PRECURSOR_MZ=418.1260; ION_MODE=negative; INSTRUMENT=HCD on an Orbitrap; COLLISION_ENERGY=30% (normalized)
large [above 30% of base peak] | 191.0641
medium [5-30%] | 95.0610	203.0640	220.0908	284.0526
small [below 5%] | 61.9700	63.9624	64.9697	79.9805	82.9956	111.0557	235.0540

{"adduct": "[M-H]-", "formula": "C20H25N3O3S2", "smiles": "COc1ccc(CCS(=O)(=O)NCC(c2ccsc2)n2nc(C)cc2C)cc1"}
